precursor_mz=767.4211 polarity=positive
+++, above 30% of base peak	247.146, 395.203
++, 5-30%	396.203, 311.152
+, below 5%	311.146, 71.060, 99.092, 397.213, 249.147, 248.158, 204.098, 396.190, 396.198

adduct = [2M+Na]+
formula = C20H28N4O3
precursor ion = C40H56N8NaO6+
name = 2-(3-methoxyphenyl)-1-(4-{[5-(2-methylpropyl)-1,2,4-oxadiazol-3-yl]methyl}piperazin-1-yl)ethan-1-one
smiles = COc1cccc(CC(=O)N2CCN(Cc3noc(CC(C)C)n3)CC2)c1
instrument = Bruker timsTOF Pro 2
collision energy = 40 eV
ccs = 285.5
